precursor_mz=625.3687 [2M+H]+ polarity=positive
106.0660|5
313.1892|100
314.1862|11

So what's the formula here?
C15H20N8
Please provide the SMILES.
n12cc(C)nc1ccc(NC1CCN(Cc3cnnn3C)C1)n2
Instrument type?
Bruker timsTOF Pro 2
Energy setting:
40 eV
Collision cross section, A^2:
234.9
